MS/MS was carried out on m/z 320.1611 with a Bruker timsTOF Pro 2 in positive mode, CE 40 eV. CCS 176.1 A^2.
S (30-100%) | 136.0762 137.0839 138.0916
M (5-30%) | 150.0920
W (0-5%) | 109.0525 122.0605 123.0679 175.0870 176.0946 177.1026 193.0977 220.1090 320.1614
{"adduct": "[M+H]+", "fragments": "138.0916 C8H12NO+; 137.0839 C8H11NO+; 136.0762 C8H10NO+", "formula": "C16H21N3O4", "smiles": "CCc1nc(C)ccc1OCc1nnc(C2(OC)CCOC2)o1"}
